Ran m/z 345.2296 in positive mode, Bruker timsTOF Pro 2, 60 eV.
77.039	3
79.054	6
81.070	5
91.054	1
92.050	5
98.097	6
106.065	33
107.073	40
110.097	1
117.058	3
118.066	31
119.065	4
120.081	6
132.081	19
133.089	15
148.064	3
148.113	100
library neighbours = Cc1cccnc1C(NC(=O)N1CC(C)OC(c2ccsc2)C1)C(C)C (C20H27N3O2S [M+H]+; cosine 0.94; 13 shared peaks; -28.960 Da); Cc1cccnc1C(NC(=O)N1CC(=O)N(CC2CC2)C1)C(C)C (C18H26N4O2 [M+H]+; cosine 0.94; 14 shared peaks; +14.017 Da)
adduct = [M+H]+
neutral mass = 344.2212
formula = C19H28N4O2
precursor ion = C19H29N4O2+
fragments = 148.113 C10H14N+, 133.089 C9H11N+, 132.081 C9H10N+, 120.081 C8H10N+, 118.066 C8H8N+, 107.073 C7H9N+, 106.065 C7H8N+, 98.097 C6H12N+
groups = lactam, urea, pyridine, piperazine
smiles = Cc1cccnc1C(NC(=O)N1CC(=O)NC2CCCCC21)C(C)C
